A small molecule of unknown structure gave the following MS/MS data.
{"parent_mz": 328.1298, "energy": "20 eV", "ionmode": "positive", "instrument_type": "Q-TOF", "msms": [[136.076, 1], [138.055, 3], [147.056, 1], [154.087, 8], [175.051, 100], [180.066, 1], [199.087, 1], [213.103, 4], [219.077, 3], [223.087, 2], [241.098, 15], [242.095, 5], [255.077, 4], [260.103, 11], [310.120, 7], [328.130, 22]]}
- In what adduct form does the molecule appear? [M+H]+
- Elemental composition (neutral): C17H17N3O4
- Annotation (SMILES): Cn1c(=O)[nH]c2ccc(C(=O)N3CCOC(c4ccco4)C3)cc21
